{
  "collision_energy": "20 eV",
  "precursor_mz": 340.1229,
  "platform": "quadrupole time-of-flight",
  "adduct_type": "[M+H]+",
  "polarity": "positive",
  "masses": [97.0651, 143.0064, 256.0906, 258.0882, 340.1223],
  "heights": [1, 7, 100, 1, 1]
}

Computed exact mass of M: 339.1150. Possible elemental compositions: C16H19ClFN3O2 (+1.9 ppm), C8H17F4N5O5 (-2.8 ppm), C9H16ClF2N9O (+6.4 ppm), C11H22ClN5O3S (+7.2 ppm), C8H20F3N5O4S (-9.4 ppm); 64 CHNOPSFCl formulas within 10 ppm. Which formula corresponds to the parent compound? C16H19ClFN3O2. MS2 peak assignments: 256.0906 C13H16ClFNO+; 143.0064 C7H5ClF+. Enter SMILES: Cc1noc(C(NCc2ccc(F)c(Cl)c2)C2CCOCC2)n1.
